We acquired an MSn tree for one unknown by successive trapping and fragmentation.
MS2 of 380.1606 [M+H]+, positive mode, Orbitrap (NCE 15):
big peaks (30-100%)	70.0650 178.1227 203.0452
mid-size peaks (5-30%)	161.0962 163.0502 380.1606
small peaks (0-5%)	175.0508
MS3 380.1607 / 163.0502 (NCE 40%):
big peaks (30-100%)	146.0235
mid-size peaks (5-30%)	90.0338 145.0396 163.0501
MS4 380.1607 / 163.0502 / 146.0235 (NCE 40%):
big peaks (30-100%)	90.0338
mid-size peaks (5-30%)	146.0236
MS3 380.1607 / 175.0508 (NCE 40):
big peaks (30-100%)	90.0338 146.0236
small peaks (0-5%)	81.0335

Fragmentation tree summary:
C21H22N3O4+, minus C13H15NO2 gives C8H7N2O2+, minus H3N gives C8H4NO2+
C21H22N3O4+, minus C12H15NO2 gives C9H7N2O2+
Formula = C21H21N3O4
Smiles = COc1ccc(C2CCCN2C(=O)Cn2c(=O)[nH]c3ccccc3c2=O)cc1
